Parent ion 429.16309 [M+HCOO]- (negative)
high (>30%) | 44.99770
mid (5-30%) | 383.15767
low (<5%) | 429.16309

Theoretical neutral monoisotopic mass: 384.1661
Formulas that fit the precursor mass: C16H24N4O7 (+1.0 ppm), C15H22F2N8S (-1.9 ppm), C25H21FN2O (+2.9 ppm), C19H23F3N2O3 (-3.1 ppm), C11H25ClN8O5 (+3.2 ppm); 50 CHNOPSFCl formulas within 5 ppm
Candidate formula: C19H23F3N2O3
Identify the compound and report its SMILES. N1(C(=O)c2ccccc2C(F)(F)F)CCC(NC(=O)C2CCOCC2)CC1
Instrument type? Orbitrap ID-X
Which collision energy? 15% (normalized)
